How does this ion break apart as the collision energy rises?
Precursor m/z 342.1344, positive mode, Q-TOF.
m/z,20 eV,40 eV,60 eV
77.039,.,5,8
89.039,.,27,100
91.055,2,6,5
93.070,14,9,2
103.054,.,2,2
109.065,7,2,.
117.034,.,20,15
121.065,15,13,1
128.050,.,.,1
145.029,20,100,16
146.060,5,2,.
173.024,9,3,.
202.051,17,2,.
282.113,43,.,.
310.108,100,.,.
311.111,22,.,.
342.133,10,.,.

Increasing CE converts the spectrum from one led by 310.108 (C18H16NO4+) to one led by 89.039 (C7H5+).
1. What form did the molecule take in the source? [M+H]+
2. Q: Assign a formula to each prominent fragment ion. 310.108 C18H16NO4+; 282.113 C17H16NO3+; 202.051 C11H8NO3+; 145.029 C9H5O2+; 121.065 C8H9O+; 117.034 C8H5O+; 93.070 C7H9+; 89.039 C7H5+
3. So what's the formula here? C19H19NO5
4. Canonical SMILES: COC(=O)C1CC12CCN(C(=O)c1cc3ccccc3c(=O)o1)CC2
